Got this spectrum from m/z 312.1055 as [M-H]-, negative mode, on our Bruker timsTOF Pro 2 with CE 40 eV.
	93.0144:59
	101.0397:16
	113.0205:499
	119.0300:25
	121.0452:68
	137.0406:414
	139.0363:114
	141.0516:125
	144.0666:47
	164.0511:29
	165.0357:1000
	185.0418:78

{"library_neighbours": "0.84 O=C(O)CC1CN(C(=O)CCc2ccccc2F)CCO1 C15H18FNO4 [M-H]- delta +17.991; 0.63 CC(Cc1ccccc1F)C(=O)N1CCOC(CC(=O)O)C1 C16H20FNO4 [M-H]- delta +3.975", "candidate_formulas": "C15H17F2NO4 (+0.7 ppm), C18H16FNO3 (+4.3 ppm), C11H24NO5PS (+4.8 ppm); 40 CHNOPSFCl formulas within 10 ppm", "formula": "C15H17F2NO4", "precursor_ion": "C15H16F2NO4-", "fragments": "144.0666 C6H10NO3-; 141.0516 C8H7F2-; 139.0363 C8H5F2-; 121.0452 C8H6F-; 113.0205 C6H3F2-; 93.0144 C6H2F-", "smiles": "O=C(O)CC1CN(C(=O)CCc2cc(F)ccc2F)CCO1"}
